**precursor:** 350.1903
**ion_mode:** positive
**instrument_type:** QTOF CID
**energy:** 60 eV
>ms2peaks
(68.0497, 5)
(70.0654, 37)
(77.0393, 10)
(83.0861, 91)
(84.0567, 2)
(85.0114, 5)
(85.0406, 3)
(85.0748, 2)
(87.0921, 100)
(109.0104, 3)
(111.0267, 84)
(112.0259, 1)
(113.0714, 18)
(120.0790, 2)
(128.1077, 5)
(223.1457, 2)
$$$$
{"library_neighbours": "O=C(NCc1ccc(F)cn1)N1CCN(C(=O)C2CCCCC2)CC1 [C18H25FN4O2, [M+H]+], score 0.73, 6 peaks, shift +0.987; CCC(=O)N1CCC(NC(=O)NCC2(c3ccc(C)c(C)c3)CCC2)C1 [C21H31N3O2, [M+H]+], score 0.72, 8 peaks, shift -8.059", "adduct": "[M+H]+", "neutral_mass": "349.1824", "candidate_formulas": "C18H27N3O2S (+1.8 ppm), C13H28ClN7S (+4.2 ppm), C13H27F4N3OS (+5.5 ppm), C9H26F2N7O3P (+7.9 ppm); 40 CHNOPSFCl formulas within 10 ppm", "formula": "C18H27N3O2S", "fragments": "128.1077 C7H14NO+, 113.0714 C5H9N2O+, 111.0267 C6H7S+, 87.0921 C4H11N2+, 83.0861 C6H11+, 77.0393 C6H5+, 70.0654 C4H8N+, 68.0497 C4H6N+", "diagnostic_ions": "70.0654 = pyrrolinium (proline/pyrrolidine immonium)", "smiles": "C(CNC(=O)NC1CCN(C(=O)C2CCCCC2)C1)c1cccs1"}
